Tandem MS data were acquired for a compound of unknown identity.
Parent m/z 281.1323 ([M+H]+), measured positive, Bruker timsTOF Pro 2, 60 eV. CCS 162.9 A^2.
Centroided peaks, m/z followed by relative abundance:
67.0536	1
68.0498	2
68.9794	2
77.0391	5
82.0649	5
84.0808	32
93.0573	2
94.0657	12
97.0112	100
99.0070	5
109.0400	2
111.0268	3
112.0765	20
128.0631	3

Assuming [M+H]+, subtracting the adduct gives 281.1323 - 1.0073 = 280.1250 Da for the neutral.
Taking C14H20N2O2S from the 23 candidates at 10 ppm (+1.7 ppm error, RDBE 6).
Main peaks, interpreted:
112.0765 C6H10NO+, loss of C8H11NOS
111.0268 C6H7S+, loss of C8H14N2O2
97.0112 C5H5S+, loss of C9H16N2O2
94.0657 C6H8N+, loss of C8H13NO2S
84.0808 C5H10N+, loss of C9H11NO2S; tetrahydropyridinium (piperidine type)
82.0649 C5H8N+, loss of C9H13NO2S
77.0391 C6H5+, loss of C8H16N2O2S
Our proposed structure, CNC(=O)C1CCN(C(=O)CCc2cccs2)CC1, matches the formula C14H20N2O2S.
